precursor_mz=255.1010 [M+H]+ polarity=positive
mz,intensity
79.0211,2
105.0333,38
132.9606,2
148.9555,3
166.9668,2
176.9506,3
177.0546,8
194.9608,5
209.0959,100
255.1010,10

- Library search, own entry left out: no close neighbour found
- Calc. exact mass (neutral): 254.0943
- Molecular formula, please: C16H14O3
- Likely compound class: Benzenoids > Benzene and substituted derivatives > Benzophenones
- 2D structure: C(C)(C(=O)O)c1cccc(C(=O)c2ccccc2)c1
- Which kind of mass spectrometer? Orbitrap ID-X
- Energy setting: NCE 20%
